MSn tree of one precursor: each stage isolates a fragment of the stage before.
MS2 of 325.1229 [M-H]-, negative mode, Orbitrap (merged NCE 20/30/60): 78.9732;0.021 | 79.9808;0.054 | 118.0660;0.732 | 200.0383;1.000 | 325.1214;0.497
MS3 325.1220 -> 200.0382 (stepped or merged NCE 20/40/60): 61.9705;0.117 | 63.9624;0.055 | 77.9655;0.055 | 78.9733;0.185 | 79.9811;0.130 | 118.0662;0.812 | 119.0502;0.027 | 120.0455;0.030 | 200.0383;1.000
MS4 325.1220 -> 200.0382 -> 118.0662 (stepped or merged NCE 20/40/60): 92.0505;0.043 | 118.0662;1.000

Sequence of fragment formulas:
C15H21N2O4S- -(C7H11NO)-> C8H10NO3S-
Q: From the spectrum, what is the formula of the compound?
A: C15H22N2O4S
Q: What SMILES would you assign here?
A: CC(O)c1ccc(S(=O)(=O)NC(=O)NC2CCCCC2)cc1
Q: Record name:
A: Hydroxyhexamide
